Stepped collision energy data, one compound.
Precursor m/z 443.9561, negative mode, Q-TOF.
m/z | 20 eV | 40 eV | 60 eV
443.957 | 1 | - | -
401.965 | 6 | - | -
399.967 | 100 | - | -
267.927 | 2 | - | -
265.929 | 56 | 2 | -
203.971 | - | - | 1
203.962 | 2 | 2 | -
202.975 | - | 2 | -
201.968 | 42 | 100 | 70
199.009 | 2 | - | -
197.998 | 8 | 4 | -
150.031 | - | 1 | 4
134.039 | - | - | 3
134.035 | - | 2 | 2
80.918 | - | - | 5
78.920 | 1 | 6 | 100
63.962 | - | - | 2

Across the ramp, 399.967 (C15H12BrFNO4S-) is the base peak at the low end and 78.920 (Br-) at the high end.
- Which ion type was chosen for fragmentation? [M-H]-
- What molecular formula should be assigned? C16H13BrFNO6S
- Structure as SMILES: CN(c1ccc(Br)cc1F)S(=O)(=O)c1cc2c(c(C(=O)O)c1)OCCO2
